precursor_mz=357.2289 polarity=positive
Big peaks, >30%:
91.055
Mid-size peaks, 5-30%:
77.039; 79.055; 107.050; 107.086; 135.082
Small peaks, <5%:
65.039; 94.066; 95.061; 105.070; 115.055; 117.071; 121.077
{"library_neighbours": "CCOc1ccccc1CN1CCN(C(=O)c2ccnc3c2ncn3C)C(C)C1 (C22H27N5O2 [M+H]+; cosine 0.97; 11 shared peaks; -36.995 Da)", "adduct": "[M+H]+", "neutral_mass": "356.2212", "formula": "C20H28N4O2", "groups": "lactam; secondary amine; benzene ring; pyrazole", "smiles": "CCOc1ccccc1CNCC1CCC(=O)N(C)C1c1cnn(C)c1", "instrument": "Bruker timsTOF Pro 2", "collision_energy": "60 eV", "ccs": "186.7"}
